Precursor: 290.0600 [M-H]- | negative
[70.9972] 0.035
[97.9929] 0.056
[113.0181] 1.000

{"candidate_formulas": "C13H13N3O3S (-1.7 ppm), C8H13F4N3O2S (+2.8 ppm), C8H16F2NO6P (-3.6 ppm), C8H16F3N3OS2 (-4.9 ppm), C11H12F3N3OS (+6.7 ppm); 47 CHNOPSFCl formulas within 10 ppm", "formula": "C13H13N3O3S", "fragments": "113.0181 C4H5N2S-", "groups": "urea; benzene ring; thiazole", "smiles": "c12ccc(CNC(=O)Nc3ncc(C)s3)cc1OCO2", "instrument": "Bruker timsTOF Pro 2", "collision_energy": "40 eV", "ccs": "172.7"}
